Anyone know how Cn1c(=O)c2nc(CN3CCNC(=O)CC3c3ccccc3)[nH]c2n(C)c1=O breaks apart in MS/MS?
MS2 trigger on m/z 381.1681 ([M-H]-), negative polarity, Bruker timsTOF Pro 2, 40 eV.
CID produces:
peak_mz   Abund %   annotation
136.0514  3
177.0416  24        C7H5N4O2-
178.0489  14
179.0575  4         C7H7N4O2-
189.1030  24        C11H13N2O-
192.0650  100
193.0727  34        C8H9N4O2-
208.0834  12        C8H10N5O2-
220.0834  13        C9H10N5O2-
234.1009  3         C10H12N5O2-
249.1107  5         C10H13N6O2-
251.1262  9         C10H15N6O2-
296.1159  3         C15H14N5O2-
310.1305  12        C16H16N5O2-
339.1573  38        C17H19N6O2-
381.1668  44        C19H21N6O3-
